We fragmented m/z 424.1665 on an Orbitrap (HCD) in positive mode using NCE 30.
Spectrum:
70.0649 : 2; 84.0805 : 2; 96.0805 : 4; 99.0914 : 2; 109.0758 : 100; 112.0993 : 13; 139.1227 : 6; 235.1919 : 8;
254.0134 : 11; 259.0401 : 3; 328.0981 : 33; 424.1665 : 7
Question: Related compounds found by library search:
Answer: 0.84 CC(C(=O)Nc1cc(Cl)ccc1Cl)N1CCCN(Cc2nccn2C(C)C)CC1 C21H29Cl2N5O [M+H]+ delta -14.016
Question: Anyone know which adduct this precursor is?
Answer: [M+H]+
Question: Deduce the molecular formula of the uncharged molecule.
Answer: C20H27Cl2N5O
Question: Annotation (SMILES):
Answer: CCn1ccnc1CN1CCCN(C(C)C(=O)Nc2cccc(Cl)c2Cl)CC1
